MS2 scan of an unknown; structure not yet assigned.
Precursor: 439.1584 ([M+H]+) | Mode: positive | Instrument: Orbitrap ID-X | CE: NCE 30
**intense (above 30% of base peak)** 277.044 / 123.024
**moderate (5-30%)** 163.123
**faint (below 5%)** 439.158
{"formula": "C23H23FN4O2S", "smiles": "c1(N2CCN(C(=O)CCc3csc(NC(=O)c4ccc(F)cc4)n3)CC2)ccccc1"}
